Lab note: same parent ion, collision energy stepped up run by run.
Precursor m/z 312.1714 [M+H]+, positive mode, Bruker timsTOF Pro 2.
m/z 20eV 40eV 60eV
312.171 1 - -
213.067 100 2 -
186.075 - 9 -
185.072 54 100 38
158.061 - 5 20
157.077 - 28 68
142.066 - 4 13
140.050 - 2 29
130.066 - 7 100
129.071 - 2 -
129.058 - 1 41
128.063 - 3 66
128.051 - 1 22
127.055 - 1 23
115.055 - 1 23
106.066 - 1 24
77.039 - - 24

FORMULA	C18H21N3O2
SMILES	O=C(Cn1nc(-c2ccccc2)ccc1=O)NCC1CCCC1
